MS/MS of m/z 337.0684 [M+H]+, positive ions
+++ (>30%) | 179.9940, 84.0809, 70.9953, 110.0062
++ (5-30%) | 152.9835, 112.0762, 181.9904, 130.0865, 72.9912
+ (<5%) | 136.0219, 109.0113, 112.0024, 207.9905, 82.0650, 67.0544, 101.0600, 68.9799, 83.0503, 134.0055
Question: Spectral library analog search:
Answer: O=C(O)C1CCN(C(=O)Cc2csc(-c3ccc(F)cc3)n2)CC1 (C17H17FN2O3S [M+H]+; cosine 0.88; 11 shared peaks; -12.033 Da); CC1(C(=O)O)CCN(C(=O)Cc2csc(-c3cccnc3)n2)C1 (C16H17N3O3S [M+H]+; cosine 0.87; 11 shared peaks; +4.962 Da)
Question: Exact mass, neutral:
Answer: 336.0602
Question: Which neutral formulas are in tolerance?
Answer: C8H13F4N4O4P (+0.2 ppm), C17H11F3O4 (+0.5 ppm), C15H16N2O3S2 (+2.6 ppm), C10H17ClN6OS2 (+5.2 ppm), C14H19Cl2FN2S (-5.6 ppm); 114 CHNOPSFCl formulas within 10 ppm
Question: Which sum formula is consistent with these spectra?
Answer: C15H16N2O3S2
Question: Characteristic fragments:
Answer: 84.0809 = tetrahydropyridinium (piperidine type)
Question: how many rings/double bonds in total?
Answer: 9
Question: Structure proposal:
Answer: O=C(O)C1CCCN(C(=O)Cc2csc(-c3cccs3)n2)C1
Question: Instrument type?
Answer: Bruker timsTOF Pro 2
Question: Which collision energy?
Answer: 60 eV
Question: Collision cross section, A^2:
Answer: 174.9
